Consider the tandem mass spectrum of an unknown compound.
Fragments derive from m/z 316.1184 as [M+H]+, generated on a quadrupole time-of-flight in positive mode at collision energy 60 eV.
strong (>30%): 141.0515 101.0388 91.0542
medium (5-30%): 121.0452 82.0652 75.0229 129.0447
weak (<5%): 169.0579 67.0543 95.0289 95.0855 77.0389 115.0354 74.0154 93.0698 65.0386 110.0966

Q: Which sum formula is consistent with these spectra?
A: C15H19F2NO2S
Q: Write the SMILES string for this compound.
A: CC(F)(F)c1ccc(S(=O)(=O)N2CCC3CCCC32)cc1
Q: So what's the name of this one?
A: 1-[4-(1,1-difluoroethyl)benzenesulfonyl]-octahydrocyclopenta[b]pyrrole
